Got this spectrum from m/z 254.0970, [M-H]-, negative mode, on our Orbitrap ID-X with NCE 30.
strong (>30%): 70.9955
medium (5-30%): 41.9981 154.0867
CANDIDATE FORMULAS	C11H17N3O2S (+0.5 ppm), C19H13N (-2.1 ppm), C8H18FN3O3S (-4.0 ppm); 10 CHNOPSFCl formulas within 5 ppm
FORMULA	C11H17N3O2S
FRAGMENTS	154.0867 C8H12NO2-, 41.9981 CNO-
SMILES	Cc1nnsc1C(=O)NCC1(O)CCCCC1
